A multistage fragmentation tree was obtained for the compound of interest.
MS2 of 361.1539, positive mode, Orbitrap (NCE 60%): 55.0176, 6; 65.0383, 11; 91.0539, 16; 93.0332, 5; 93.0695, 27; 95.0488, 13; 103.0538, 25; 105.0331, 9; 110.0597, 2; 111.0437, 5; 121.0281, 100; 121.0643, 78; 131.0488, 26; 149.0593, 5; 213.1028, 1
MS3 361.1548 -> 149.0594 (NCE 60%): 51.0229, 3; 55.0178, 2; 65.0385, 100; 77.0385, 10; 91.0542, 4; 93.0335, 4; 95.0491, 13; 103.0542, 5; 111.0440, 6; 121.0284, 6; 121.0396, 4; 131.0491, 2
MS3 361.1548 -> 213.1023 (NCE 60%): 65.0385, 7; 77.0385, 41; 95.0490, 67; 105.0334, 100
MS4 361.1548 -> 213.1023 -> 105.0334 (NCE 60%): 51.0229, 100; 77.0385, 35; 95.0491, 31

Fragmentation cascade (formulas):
C22H21N2O3+ -(C13H12N2O)-> C9H9O2+
C22H21N2O3+ -(C9H8O2)-> C13H13N2O+ -(C6H8N2)-> C7H5O+
adduct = [M+H]+
formula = C22H20N2O3
smiles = CCOc1ccccc1C(=O)Nc1cccc(NC(=O)c2ccccc2)c1
